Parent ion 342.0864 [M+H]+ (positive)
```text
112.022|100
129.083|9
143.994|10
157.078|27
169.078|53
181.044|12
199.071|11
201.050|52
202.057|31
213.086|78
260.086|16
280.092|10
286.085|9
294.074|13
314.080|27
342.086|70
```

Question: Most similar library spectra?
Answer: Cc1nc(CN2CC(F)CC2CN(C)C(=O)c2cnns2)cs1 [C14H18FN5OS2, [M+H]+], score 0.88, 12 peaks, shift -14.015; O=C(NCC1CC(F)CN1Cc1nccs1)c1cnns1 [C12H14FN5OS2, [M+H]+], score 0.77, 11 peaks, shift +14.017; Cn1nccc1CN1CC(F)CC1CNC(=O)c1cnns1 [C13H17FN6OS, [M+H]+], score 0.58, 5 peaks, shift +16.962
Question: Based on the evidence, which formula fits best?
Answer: C13H16FN5OS2
Question: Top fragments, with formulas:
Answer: 213.086 C10H14FN2S+, 201.050 C8H10FN2OS+, 181.044 C8H9N2OS+, 157.078 C7H10FN2O+, 112.022 C5H6NS+
Question: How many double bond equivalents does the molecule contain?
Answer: 8
Question: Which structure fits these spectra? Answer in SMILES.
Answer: c1sc(C)nc1CN1CC(F)CC1CNC(=O)c1cnns1
Question: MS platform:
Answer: Bruker timsTOF Pro 2
Question: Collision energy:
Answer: 20 eV
Question: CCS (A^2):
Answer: 172.7
